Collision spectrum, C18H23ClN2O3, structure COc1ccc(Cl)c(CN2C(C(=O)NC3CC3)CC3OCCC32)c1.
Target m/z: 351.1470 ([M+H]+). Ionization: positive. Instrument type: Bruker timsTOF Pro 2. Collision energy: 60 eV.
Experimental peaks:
strong (>30%): 125.016 155.026
medium (5-30%): 89.039 91.055 112.008
weak (<5%): 99.000 105.034 140.003
